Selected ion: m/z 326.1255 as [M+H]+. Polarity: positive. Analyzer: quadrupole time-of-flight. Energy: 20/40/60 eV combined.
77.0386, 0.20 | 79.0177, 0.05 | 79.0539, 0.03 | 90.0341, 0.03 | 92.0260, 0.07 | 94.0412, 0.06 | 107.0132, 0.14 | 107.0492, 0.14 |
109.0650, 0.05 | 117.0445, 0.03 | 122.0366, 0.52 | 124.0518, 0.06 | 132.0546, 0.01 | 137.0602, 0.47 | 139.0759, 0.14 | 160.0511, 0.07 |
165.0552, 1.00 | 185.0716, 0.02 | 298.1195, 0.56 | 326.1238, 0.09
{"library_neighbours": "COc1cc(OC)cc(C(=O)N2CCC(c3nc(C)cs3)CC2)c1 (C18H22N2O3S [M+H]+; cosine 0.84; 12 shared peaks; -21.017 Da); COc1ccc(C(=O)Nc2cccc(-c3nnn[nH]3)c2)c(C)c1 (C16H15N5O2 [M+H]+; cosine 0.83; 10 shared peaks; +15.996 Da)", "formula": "C16H15N5O3", "fragments": "165.0552 C9H9O3+; 139.0759 C8H11O2+; 137.0602 C8H9O2+; 109.0650 C7H9O+; 107.0492 C7H7O+; 90.0341 C6H4N+; 77.0386 C6H5+", "diagnostic_ions": "77.0386 = phenyl", "smiles": "COc1cc(OC)cc(C(=O)Nc2cccc(-c3nnn[nH]3)c2)c1", "name": "3,5-dimethoxy-N-[3-(1H-1,2,3,4-tetrazol-5-yl)phenyl]benzamide"}
